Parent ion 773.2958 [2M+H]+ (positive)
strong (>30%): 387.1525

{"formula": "C21H20F2N2O3", "instrument": "Bruker timsTOF Pro 2", "collision_energy": "20 eV", "ccs": "272.8"}
